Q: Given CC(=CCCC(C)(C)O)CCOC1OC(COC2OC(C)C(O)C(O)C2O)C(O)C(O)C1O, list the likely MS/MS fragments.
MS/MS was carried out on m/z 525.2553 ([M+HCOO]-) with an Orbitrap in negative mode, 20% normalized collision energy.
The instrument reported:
479.249 337
435.260 58
265.092 87
205.071 112
163.061 999
145.050 52
119.035 73
103.040 127
101.024 295
89.024 94
59.014 57
44.998 68
